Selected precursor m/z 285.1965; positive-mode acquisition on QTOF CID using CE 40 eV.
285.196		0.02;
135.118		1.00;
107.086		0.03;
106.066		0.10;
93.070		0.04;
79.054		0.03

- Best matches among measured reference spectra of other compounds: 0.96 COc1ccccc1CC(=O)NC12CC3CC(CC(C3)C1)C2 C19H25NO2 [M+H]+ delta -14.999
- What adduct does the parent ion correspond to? [M+H]+
- What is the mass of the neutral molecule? 284.1889
- Which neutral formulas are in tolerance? C18H24N2O (+1.3 ppm), C15H25FN2O2 (-2.8 ppm), C8H25FN8S (-5.2 ppm); 10 CHNOPSFCl formulas within 10 ppm
- State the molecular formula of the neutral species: C18H24N2O
- Give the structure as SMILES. CC(NC(=O)C12CC3CC(CC(C3)C1)C2)c1ccccn1
